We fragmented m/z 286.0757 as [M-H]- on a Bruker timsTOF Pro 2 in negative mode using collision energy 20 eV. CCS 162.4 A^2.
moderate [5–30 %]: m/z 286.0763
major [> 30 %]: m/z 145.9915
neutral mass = 287.0827
candidate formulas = C7H16Cl2FN7 (+0.5 ppm), C12H17NO5S (+0.8 ppm), C10H19F2NO2S2 (+1.6 ppm), C10H14ClF4N3 (+6.1 ppm), C8H8F3N9 (-8.7 ppm); 36 CHNOPSFCl formulas within 10 ppm
formula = C12H17NO5S
precursor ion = C12H16NO5S-
fragments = 145.9915 C4H4NO3S-
smiles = O=C(O)C1CCCCC1CNS(=O)(=O)c1ccco1
